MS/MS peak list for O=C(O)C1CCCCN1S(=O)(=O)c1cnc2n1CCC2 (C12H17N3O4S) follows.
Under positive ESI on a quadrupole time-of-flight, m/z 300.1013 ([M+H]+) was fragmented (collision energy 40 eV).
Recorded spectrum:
171.0226 100
139.0328 86
157.0434 60
95.0610 52
123.0557 47
83.0734 37
107.0609 29
254.0962 24
84.0810 19
155.0278 18
68.0501 18
82.0657 17
CCS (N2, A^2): 164.9
